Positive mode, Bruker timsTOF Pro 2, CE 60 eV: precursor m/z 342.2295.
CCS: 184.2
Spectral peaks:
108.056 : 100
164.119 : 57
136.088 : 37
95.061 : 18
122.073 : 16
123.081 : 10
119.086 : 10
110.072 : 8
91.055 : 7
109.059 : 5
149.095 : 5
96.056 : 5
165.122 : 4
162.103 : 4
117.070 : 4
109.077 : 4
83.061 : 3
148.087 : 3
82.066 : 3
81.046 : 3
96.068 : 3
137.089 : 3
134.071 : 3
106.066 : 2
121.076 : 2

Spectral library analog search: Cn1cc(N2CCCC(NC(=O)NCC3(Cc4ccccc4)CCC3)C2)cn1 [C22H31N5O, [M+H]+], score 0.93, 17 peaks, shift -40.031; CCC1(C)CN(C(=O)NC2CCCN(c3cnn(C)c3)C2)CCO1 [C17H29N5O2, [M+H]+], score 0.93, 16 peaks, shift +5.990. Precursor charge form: [M+H]+. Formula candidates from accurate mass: C19H27N5O (+1.9 ppm), C19H35NS2 (+3.3 ppm), C18H31NO5 (+5.9 ppm), C16H31N5OS (-7.9 ppm); 18 CHNOPSFCl formulas within 10 ppm. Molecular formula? C19H27N5O. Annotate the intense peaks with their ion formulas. 164.119 C9H14N3+; 136.088 C7H10N3+; 122.073 C6H8N3+; 119.086 C9H11+; 110.072 C5H8N3+; 108.056 C5H6N3+; 95.061 C5H7N2+; 91.055 C7H7+. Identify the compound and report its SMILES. Cc1cccc(CCNC(=O)NC2CCCN(c3cnn(C)c3)C2)c1.
